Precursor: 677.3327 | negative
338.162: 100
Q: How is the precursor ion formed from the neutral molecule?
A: [2M-H]-
Q: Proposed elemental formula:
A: C18H21N5O2
Q: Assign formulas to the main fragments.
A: 338.162 C18H20N5O2-
Q: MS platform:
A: Bruker timsTOF Pro 2
Q: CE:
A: 20 eV
Q: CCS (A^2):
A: 249.5
